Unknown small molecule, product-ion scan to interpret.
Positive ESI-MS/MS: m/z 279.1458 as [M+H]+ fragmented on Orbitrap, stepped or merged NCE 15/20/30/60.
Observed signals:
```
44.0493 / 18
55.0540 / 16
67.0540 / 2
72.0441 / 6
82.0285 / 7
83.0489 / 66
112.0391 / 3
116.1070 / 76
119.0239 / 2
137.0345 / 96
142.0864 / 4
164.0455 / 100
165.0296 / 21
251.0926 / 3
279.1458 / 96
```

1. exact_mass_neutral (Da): 278.1379
2. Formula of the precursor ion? C13H19N4O3+
3. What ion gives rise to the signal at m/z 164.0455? C7H6N3O2+
4. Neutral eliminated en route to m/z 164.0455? C6H13NO
5. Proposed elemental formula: C13H18N4O3
6. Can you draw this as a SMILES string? CN(CC1CCOC1)C(=O)Nc1cccc(C(N)=O)n1
